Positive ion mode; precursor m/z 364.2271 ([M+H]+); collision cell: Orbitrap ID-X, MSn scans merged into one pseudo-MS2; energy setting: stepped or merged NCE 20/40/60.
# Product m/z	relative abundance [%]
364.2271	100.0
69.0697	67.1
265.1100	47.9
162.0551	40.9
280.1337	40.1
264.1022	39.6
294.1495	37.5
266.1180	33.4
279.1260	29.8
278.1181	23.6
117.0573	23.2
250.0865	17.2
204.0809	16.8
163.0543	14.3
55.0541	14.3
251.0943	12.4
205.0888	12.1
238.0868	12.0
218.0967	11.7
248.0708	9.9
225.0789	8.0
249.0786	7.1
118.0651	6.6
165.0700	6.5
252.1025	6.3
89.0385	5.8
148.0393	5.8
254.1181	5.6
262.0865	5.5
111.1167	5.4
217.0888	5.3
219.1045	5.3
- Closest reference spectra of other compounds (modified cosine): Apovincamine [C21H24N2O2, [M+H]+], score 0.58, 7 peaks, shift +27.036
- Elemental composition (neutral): C24H29NO2
- Can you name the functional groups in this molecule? carboxylic acid, benzene ring, pyridine
- Proposed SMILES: Cc1cc2c(cc1C1(c3ccc(C(=O)O)cn3)CC1)C(C)(C)CCC2(C)C
